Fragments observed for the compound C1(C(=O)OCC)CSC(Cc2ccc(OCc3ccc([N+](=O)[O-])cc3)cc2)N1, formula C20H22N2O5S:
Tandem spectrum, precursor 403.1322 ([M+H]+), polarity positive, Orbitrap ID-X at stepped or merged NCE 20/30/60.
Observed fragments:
m/z	Intensity (%)
58.9949	30
67.0541	11
78.0463	84
97.0106	16
106.0413	56
122.0185	10
134.0601	63
135.0680	14
135.1169	59
136.0394	100
150.0136	29
258.0589	48
271.1086	34
286.0540	36
325.1529	39
403.1332	26
